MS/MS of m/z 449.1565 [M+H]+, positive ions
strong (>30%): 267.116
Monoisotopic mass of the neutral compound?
448.1493
What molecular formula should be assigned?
C20H22F2N6O2S
Major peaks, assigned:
267.116 C13H19N2O2S+
How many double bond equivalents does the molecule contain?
12
Proposed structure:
Cc1ccc(S(=O)(=O)N2CCN(Cc3nnnn3-c3ccc(F)c(F)c3)CC2)c(C)c1
Which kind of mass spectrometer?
Orbitrap ID-X
Which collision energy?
15% (normalized)
